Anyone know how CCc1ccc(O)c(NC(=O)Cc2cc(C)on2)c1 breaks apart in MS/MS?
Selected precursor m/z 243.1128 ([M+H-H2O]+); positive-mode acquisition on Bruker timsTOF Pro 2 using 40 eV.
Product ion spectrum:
m/z 91.0546 (I 14) [C7H7+]
m/z 92.0623 (I 16) [C7H8+]
m/z 96.0450 (I 19) [C5H6NO+]
m/z 103.0544 (I 10) [C8H7+]
m/z 115.0422 (I 8) [C8H5N+]
m/z 145.0527 (I 100) [C9H7NO+]
m/z 160.0764 (I 88) [C10H10NO+]
m/z 174.0912 (I 8)
CCS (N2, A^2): 153.4
